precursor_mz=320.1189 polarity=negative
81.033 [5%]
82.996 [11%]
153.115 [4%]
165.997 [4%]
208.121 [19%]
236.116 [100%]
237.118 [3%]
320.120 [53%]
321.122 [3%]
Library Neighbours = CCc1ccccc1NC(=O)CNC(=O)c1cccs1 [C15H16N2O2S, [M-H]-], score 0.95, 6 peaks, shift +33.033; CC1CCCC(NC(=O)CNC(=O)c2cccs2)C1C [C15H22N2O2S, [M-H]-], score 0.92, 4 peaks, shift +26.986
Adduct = [M-H]-
Neutral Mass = 321.1259
Formula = C14H19N5O2S
Fragments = 236.116 C10H14N5O2-; 208.121 C9H14N5O-; 82.996 C4H3S-
Groups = amide, tertiary amine, thiophene, pyrazole
Smiles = CN(C)CCn1ccc(NC(=O)CNC(=O)c2cccs2)n1
Instrument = Bruker timsTOF Pro 2
Collision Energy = stepped 20/40/60 eV
Ccs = 185.4
